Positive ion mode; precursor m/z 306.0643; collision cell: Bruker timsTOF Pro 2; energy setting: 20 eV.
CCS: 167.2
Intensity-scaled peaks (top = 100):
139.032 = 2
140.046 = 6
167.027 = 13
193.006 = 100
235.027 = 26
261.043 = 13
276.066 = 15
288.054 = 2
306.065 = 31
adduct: [M+H]+
candidate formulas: C14H12ClN3O3 (+1.0 ppm), C12H11N5O3S (-4.1 ppm), C12H9ClFN7 (-7.1 ppm), C9H12FN5O4S (-7.8 ppm); 61 CHNOPSFCl formulas within 10 ppm
formula: C14H12ClN3O3
rdbe: 10
smiles: CCc1nonc1NC(=O)c1oc2ccc(Cl)cc2c1C
name: 5-chloro-N-(4-ethyl-1,2,5-oxadiazol-3-yl)-3-methyl-1-benzofuran-2-carboxamide
